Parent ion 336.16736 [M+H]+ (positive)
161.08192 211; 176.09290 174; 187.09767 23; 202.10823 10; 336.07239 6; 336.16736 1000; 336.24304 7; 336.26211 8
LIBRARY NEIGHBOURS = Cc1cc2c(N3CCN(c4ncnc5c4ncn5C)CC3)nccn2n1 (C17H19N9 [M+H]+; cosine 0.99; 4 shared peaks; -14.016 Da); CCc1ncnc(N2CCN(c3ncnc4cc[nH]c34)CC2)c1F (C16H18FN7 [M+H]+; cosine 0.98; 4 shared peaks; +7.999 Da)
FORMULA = C16H17N9
FRAGMENTS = 176.09290 C8H10N5+; 161.08192 C8H9N4+
NAME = 9-methyl-6-(4-{pyrazolo[1,5-a]pyrimidin-5-yl}piperazin-1-yl)-9H-purine
SMILES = n12ccc(N3CCN(c4ncnc5c4ncn5C)CC3)nc1ccn2
INSTRUMENT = Orbitrap ID-X
COLLISION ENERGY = NCE 20
